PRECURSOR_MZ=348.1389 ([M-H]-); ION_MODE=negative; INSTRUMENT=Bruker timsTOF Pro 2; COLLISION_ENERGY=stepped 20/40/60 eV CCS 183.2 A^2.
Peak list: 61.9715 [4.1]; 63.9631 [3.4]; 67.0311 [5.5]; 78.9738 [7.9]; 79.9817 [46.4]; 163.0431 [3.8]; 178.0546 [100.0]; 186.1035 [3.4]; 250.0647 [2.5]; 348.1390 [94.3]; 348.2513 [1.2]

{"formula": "C17H23N3O3S", "smiles": "O=S(=O)(CCC1CCOC1)NCc1ccccc1Cn1cccn1"}
